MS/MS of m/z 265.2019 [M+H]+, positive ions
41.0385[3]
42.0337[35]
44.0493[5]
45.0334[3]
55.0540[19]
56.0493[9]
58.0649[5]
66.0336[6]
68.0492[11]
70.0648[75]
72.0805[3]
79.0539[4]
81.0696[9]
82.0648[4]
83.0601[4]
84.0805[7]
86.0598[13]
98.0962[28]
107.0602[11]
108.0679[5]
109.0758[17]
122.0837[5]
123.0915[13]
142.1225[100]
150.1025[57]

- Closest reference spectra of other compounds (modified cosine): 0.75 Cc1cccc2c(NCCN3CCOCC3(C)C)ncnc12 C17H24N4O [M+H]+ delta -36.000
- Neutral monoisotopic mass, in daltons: 264.1950
- Proposed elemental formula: C14H24N4O
- Interpreted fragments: 150.1025 C8H12N3+, 142.1225 C8H16NO+, 98.0962 C6H12N+, 70.0648 C4H8N+, 42.0337 C2H4N+
- Propose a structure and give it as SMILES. Cc1cc(NCCN2CCOC(C)(C)C2)nc(C)n1
- State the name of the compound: N-[2-(2,2-dimethylmorpholin-4-yl)ethyl]-2,6-dimethylpyrimidin-4-amine
- Instrument: Orbitrap ID-X
- Energy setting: NCE 60
